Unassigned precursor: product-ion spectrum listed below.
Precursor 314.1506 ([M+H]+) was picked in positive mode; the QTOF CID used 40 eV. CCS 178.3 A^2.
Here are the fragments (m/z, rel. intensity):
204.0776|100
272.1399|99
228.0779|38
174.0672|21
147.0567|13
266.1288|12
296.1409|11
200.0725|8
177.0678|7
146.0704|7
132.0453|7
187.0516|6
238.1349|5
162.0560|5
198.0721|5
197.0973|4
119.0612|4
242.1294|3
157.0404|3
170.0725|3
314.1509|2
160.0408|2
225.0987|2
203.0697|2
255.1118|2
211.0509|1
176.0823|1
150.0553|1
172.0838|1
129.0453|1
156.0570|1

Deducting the [M+H]+ adduct from the precursor gives 314.1506 - 1.0073 = 313.1433 Da.
Tolerance 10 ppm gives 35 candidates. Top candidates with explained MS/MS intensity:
C10H19N9OS 0.0 ppm, 91%
C8H21FN7O3P +1.8 ppm, 91%
C17H19N3O3 +2.2 ppm, 98%
C11H20N7O2P +5.5 ppm, 94%
C10H16FN9O2 +7.1 ppm, 96%
The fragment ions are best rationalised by C17H19N3O3 (delta +2.2 ppm, RDBE 10).
Reading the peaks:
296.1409 C17H18N3O2+, loss of water (H2O)
272.1399 C15H18N3O2+, loss of ketene (C2H2O)
266.1288 C16H16N3O+, loss of CH4O2
228.0779 C12H10N3O2+, loss of C5H10O
204.0776 C10H10N3O2+, loss of C7H10O
174.0672 C9H8N3O+, loss of C8H12O2
147.0567 C8H7N2O+, loss of C9H13NO2
Observed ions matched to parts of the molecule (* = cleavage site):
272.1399 *Nc1[nH]nc(C2CCCC2)c1-c1ccc2c(c1)OCO2
266.1288 *c1ccc(-c2c(C3CCCC3)n[nH]c2NC(C)=O)cc1*
204.0776 *Nc1[nH]nc(*)c1-c1ccc2c(c1)OCO2
174.0672 *C(=O)Nc1[nH]nc(C2CCCC2)c1*
It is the C17H19N3O3 compound drawn as CC(=O)Nc1[nH]nc(C2CCCC2)c1-c1ccc2c(c1)OCO2.
